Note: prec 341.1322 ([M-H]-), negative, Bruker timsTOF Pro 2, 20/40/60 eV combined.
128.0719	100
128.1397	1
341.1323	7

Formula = C16H20F2N2O4
Fragments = 128.0719 C6H10NO2-
Groups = carboxylic acid, urea, benzene ring, piperidine
Smiles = OC(=O)C1CCCN(C(=O)NC(C)c2cccc(OC(F)F)c2)C1
Name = (3R)-1-({1-[3-(difluoromethoxy)phenyl]ethyl}carbamoyl)piperidine-3-carboxylic acid
